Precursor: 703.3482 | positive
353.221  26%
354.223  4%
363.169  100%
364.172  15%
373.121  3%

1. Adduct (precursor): [2M+Na]+
2. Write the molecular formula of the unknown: C20H24N2O3
3. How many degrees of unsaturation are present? 10
4. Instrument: Bruker timsTOF Pro 2
5. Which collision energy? stepped 20/40/60 eV
6. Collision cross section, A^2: 259.0
